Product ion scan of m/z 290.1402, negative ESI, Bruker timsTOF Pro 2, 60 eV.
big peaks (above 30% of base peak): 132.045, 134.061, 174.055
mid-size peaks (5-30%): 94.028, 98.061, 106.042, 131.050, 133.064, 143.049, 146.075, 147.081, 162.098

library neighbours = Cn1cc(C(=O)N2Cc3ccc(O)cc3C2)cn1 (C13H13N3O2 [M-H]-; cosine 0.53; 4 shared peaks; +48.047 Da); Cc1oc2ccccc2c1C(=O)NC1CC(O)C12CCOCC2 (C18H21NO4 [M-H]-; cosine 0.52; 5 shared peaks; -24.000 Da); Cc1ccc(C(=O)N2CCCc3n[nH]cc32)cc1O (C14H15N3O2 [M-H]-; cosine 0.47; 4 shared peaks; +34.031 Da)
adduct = [M-H]-
formula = C16H21NO4
groups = carboxylic acid; amide; methoxy; benzene ring
smiles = COc1cc(C2(C(=O)N(C)C(C)C(=O)O)CC2)ccc1C
